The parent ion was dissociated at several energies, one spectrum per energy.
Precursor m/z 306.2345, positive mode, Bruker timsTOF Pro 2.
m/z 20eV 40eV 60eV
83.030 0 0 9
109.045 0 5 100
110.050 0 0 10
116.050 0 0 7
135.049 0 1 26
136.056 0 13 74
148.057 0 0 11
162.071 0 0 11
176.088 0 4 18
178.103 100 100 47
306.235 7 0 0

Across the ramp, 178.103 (C11H13FN+) is the base peak at the low end and 109.045 (C7H6F+) at the high end.
Adduct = [M+H]+
Formula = C18H28FN3
Smiles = CC(N)C1CCN(Cc2c(F)cccc2N2CCCC2)CC1
